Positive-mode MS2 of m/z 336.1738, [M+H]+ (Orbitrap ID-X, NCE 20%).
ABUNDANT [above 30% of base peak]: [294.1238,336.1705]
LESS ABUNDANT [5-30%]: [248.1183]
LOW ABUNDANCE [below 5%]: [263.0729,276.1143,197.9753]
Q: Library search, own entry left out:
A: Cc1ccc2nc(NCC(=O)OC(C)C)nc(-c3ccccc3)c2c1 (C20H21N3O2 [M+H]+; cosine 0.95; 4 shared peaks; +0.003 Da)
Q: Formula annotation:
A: C17H25N3O2S
Q: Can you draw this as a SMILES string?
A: Cn1cccc(C(=O)N2CCCN(C3CCSCC3)CC2)c1=O
